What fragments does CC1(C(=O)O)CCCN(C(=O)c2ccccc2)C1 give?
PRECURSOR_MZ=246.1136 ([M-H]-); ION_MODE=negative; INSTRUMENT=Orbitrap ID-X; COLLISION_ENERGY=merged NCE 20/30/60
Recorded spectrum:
abundant: m/z 202.1232 [C13H16NO-],246.1128 [C14H16NO3-]
less abundant: m/z 41.9981 [CNO-],120.0451 [C7H6NO-]
